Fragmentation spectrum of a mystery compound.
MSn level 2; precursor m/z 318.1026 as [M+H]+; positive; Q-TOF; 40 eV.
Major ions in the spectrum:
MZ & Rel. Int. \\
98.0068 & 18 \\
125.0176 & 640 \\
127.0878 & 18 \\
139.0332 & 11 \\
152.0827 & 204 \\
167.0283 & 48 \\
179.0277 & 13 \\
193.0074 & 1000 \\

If [M+H]+ is correct, the neutral compound is 318.1026 - 1.0073 = 317.0953 Da.
Mass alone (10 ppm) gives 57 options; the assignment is C14H15N5O2S, error +2.1 ppm, RDBE 10.
Candidate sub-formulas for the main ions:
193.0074 C8H5N2O2S+, loss of C6H11N3
167.0283 C7H7N2OS+, loss of C7H9N3O
152.0827 C7H10N3O+, loss of C7H6N2OS
125.0176 C5H5N2S+, loss of C9H11N3O2
Matched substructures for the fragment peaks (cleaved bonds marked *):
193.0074 *C(=O)c1cnc2sc(C)cn2c1=O
167.0283 *c1cnc2sc(C)cn2c1=O
152.0827 *C(=O)Nc1c(C)c(C)nn1C
ID: Cc1cn2c(=O)c(C(=O)Nc3c(C)c(C)nn3C)cnc2s1  FORMULA: C14H15N5O2S
